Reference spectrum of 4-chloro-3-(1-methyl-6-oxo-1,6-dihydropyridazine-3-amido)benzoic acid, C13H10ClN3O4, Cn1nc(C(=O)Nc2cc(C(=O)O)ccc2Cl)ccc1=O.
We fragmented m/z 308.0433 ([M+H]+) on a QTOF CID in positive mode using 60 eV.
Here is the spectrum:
major: [78.034, 90.034, 99.000, 106.029, 114.994, 123.995, 170.000]
Collision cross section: 175.5
